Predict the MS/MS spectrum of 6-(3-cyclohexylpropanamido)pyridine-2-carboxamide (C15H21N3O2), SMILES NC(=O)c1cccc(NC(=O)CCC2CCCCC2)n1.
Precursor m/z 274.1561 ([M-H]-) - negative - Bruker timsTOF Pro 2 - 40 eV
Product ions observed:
Peak m/z   RA (%)     ion
--------------------------------
93.047     100        C5H5N2-
137.097    7          C9H13O-
231.150    14         C14H19N2O-
Ion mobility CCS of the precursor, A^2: 173.3
